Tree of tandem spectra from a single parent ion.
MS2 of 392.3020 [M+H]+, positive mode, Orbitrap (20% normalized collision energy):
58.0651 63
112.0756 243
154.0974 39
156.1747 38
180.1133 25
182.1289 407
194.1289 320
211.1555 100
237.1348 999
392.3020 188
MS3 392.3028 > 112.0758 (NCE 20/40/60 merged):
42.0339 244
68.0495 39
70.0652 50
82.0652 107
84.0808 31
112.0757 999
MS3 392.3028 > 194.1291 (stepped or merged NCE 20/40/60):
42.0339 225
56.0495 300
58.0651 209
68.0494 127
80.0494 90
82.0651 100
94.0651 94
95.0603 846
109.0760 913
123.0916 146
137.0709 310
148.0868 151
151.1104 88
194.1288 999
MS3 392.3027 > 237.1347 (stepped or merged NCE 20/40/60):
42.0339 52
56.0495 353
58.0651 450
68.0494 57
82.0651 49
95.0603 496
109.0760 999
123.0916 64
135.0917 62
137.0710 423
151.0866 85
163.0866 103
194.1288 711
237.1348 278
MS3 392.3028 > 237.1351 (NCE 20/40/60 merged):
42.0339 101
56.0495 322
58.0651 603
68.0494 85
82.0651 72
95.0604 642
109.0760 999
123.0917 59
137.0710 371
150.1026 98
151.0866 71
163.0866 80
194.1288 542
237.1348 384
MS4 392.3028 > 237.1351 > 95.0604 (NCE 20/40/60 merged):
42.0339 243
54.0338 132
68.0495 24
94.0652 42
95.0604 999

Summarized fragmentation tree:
C21H38N5O2+ -(C15H28N4O)-> C6H10NO+
C21H38N5O2+ -(C11H22N2O)-> C10H16N3O+
C21H38N5O2+ -(C10H21N)-> C11H17N4O2+ -(C6H10N2O2)-> C5H7N2+
{"formula": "C21H37N5O2", "smiles": "CCC1(CC)CCC(NC(=O)NCC2OCCN(C)C2c2cnn(C)c2)CC1"}
